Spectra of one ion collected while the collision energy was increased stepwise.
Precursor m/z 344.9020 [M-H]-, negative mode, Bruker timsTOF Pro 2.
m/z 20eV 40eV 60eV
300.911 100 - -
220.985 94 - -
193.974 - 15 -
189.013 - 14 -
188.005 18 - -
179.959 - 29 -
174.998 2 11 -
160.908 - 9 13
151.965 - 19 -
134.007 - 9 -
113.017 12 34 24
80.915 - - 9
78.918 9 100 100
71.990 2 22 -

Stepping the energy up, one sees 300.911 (C9H6BrN2OS2-) lose its lead to 78.918 (Br-).
Q: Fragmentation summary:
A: 300.911 C9H6BrN2OS2-; 220.985 C9H5N2OS2-; 160.908 C4H2BrS-; 113.017 C4H5N2S-; 78.918 Br-
Q: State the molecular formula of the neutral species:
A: C10H7BrN2O3S2
Q: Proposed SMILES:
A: c1cc(C(=O)NCc2nc(C(=O)O)cs2)sc1Br
